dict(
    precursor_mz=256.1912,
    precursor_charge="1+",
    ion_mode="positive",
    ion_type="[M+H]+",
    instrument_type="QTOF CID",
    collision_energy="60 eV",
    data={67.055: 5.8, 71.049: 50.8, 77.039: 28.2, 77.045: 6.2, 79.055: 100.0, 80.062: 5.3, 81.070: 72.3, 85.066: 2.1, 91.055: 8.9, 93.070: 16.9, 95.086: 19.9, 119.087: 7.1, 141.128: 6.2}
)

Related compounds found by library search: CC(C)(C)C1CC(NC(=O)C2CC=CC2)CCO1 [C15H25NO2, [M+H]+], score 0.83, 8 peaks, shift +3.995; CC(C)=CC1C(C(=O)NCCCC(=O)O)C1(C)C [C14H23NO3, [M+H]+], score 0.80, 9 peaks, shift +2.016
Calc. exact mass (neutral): 255.1834
Possible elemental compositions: C14H25NO3 (+1.9 ppm), C12H22FN5 (-7.8 ppm), C7H22FN7O2 (+7.9 ppm)
From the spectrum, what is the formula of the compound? C14H25NO3
Label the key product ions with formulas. 81.070 C6H9+; 79.055 C6H7+; 71.049 C4H7O+
Connectivity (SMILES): C(=O)(NC1CCCOC1CC(C)C)C1CCCO1
